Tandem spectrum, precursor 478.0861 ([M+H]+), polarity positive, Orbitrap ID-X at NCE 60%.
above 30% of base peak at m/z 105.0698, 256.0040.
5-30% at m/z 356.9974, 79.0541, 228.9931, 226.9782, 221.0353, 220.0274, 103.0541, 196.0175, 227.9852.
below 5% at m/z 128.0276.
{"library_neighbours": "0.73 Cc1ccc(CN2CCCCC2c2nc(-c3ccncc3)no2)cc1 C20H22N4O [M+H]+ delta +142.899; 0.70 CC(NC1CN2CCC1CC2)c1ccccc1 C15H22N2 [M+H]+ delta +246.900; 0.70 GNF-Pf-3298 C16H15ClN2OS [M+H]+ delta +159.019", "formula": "C21H21Cl2N5O2S", "smiles": "CC(NC(=O)CSc1nnc(CC(=O)Nc2ccc(Cl)c(Cl)c2)n1C)c1ccccc1"}
